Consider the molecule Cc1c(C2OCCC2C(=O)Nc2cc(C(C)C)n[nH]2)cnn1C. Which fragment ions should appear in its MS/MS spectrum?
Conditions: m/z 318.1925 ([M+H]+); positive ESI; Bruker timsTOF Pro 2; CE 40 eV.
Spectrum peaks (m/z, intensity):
peak_mz|Abund|Ion
84.0555|51|C3H6N3+
109.0765|47|C6H9N2+
110.0350|56|C4H4N3O+
126.1030|100|C6H12N3+
147.0922|51|C9H11N2+
152.0824|95|C7H10N3O+
176.1184|45|C10H14N3+
204.1134|67|C11H14N3O+
